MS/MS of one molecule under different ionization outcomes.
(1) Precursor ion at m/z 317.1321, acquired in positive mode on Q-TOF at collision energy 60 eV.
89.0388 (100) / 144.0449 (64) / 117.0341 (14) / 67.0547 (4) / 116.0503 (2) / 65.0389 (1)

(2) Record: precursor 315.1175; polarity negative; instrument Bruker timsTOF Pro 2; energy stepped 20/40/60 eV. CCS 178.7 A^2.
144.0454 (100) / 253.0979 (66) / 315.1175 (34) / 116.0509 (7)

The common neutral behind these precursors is 316.1248 from 317.1321 as [M+H]+, 316.1248 from 315.1175 as [M-H]-.
Provide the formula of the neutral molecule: C17H20N2O2S
Which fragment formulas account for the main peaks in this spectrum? from the [M-H]- precursor, 253.0979 C15H13N2O2-, 144.0454 C9H6NO-, 116.0509 C8H6N-
Proposed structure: C(=O)(NC1CCCC1SCC)c1cc2ccccc2c(=O)[nH]1
